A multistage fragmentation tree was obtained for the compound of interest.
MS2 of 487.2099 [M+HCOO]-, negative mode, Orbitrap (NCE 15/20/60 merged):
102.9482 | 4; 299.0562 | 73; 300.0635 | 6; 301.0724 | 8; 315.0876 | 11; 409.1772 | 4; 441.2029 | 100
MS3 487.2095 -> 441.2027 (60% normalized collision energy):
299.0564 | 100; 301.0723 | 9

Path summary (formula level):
C26H27N6O4- -(CH2O2)-> C25H25N6O2-
So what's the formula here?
C25H26N6O2
Structure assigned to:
Theliatinib
Structure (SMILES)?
C#Cc1cccc(Nc2ncnc3cc(OC)c(NC(=O)N4CC5CCN(C)C5C4)cc23)c1
